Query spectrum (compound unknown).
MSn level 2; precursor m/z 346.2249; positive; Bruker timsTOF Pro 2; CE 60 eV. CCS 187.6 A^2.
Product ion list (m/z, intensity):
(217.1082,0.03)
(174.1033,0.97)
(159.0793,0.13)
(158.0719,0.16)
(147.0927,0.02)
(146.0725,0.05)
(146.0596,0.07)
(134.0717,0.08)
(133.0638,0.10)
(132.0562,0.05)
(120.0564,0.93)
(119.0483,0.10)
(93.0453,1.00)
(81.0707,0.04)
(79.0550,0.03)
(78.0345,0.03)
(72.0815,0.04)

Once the [M+H]+ adduct is accounted for, M = 346.2249 - 1.0073 = 345.2176 Da.
formula_candidates=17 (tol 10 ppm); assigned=C18H27N5O2; error=+3.3 ppm; rdbe=8
Interpreting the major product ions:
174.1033 C10H12N3+, loss of C8H16N2O2
158.0719 C9H8N3+, loss of C9H20N2O2
134.0717 C7H8N3+, loss of C11H20N2O2
120.0564 C6H6N3+, loss of C12H22N2O2
93.0453 C5H5N2+, loss of C13H23N3O2
Possible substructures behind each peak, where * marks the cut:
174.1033 *C(c1nnc2ccccn12)C(C)C
134.0717 *C(*)c1nnc2ccccn12
120.0564 *c1nnc2ccccn12
All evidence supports C18H27N5O2 with the connectivity COCC1(CNC(=O)NC(c2nnc3ccccn23)C(C)C)CCC1.
